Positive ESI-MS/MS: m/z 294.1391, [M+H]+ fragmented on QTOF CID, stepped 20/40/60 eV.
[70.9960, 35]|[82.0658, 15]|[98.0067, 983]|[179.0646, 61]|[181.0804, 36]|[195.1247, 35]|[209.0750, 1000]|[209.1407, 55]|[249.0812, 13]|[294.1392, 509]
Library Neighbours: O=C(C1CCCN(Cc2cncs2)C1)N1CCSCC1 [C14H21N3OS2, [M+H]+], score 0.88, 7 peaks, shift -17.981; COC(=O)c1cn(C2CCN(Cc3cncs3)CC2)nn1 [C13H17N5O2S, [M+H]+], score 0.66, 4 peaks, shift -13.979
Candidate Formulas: C10H20FN5O2S (-1.2 ppm), C13H19N5OS (+2.7 ppm), C18H16FN3 (-3.4 ppm), C12H21ClFN3O2 (+4.1 ppm), C7H19ClF3N7 (-8.3 ppm); 22 CHNOPSFCl formulas within 10 ppm
Formula: C13H19N5OS
Smiles: c1ncc(CN2CCC(c3nc(N(C)C)no3)CC2)s1
